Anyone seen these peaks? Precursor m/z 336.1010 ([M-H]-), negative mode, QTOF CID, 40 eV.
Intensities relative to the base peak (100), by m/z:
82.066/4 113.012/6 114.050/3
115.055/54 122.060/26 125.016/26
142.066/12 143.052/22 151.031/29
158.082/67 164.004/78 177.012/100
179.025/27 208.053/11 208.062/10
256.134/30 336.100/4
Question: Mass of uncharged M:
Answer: 337.1081
Question: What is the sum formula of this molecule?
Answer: C17H20ClNO4
Question: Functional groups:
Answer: carboxylic acid, amide, benzene ring, aryl chloride
Question: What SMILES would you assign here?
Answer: O=C(O)CN(C(=O)C1CC1c1ccccc1Cl)C1CCOCC1
